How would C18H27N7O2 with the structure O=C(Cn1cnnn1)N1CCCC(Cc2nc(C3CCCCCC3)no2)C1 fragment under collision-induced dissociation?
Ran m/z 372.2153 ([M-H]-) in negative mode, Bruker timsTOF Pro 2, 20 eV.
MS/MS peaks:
High [30-100%]: 262.1932 / 317.1993 / 344.2099 / 372.2169
Low [0-5%]: 111.0929 / 179.1185 / 290.1872
CCS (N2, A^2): 200.5
